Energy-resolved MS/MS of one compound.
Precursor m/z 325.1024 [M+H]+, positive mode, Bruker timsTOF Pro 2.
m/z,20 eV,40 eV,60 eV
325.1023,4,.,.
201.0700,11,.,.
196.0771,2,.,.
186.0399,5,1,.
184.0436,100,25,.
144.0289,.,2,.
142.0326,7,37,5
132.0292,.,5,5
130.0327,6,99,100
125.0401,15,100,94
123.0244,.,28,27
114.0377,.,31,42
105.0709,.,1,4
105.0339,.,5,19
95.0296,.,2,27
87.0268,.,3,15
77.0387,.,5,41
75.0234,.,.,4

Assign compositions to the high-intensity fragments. 142.0326 C6H8NOS+, 125.0401 C7H6FO+, 123.0244 C7H4FO+, 114.0377 C5H8NS+, 105.0339 C7H5O+, 95.0296 C6H4F+, 77.0387 C6H5+
Suggest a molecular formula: C15H17FN2O3S
Q: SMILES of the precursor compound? Cc1sc(=O)n(CCC(=O)NCc2ccc(O)c(F)c2)c1C
Can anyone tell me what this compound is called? 3-(4,5-dimethyl-2-oxo-2,3-dihydro-1,3-thiazol-3-yl)-N-[(3-fluoro-4-hydroxyphenyl)methyl]propanamide
